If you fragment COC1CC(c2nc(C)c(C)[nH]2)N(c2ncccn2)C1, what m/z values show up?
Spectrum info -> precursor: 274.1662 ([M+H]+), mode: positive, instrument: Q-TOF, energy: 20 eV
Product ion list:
strong (>30%): 147.093 [C9H11N2+] 274.167 [C14H20N5O+] 178.099 [C9H12N3O+]
medium (5-30%): 152.083 [C7H10N3O+] 146.072 [C8H8N3+] 242.141 [C13H16N5+] 97.077 [C5H9N2+]
weak (<5%): 135.093 [C8H11N2+]
CCS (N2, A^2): 162.8
